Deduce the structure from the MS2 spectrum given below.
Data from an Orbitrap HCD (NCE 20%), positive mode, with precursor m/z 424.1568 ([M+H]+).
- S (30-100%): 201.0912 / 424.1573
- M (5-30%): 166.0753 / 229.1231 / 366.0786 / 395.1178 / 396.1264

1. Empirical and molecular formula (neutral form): C24H22FNO5
2. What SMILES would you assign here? CCOc1c2c(c(OCC)c3ccccc13)C(=O)N(c1ccc(CC(=O)O)c(F)c1)C2
